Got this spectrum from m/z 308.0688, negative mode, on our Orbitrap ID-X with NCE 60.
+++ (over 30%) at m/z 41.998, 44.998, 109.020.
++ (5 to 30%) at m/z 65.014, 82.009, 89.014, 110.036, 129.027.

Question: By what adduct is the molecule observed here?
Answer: [M+HCOO]-
Question: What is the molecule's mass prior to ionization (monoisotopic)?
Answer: 263.0718
Question: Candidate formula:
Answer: C9H11F2N3O4
Question: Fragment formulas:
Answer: 129.027 C5H3F2N2-; 110.036 C4H4N3O-; 89.014 C5HN2-; 65.014 C3HN2-; 41.998 CNO-
Question: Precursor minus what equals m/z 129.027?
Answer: C5H9NO6
Question: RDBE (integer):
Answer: 5
Question: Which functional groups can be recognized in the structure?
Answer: alcohol, pyrimidine
Question: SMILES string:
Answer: Nc1ccn(C2OC(CO)C(O)C2(F)F)c(=O)n1
Question: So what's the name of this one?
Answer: gemcitabine
